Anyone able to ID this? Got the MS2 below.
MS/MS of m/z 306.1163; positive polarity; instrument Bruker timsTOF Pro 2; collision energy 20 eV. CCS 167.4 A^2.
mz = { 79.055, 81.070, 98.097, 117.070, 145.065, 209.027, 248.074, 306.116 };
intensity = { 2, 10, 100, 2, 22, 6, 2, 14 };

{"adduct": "[M+H]+", "formula": "C16H19NO3S", "smiles": "C=CCN(C(=O)C1Cc2cc(C)ccc2S1(=O)=O)C1CC1"}
